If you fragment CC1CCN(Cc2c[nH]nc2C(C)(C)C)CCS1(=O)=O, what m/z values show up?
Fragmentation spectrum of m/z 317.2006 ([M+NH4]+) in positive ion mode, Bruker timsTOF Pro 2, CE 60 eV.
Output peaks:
Large (> 30 %)	84.0812	163.0869
Medium (5–30 %)	77.0395	82.0655	103.0182	120.0808	132.0436	147.0558
